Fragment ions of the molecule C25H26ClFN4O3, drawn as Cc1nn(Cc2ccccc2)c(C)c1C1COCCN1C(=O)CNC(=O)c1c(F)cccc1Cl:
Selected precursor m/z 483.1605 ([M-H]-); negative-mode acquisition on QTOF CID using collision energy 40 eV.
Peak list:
136.0645:999 227.1204:477 100.0042:456 128.9915:346 142.0384:49 111.0186:43 353.1617:25 175.0722:21 270.1611:20
Collision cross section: 211.3
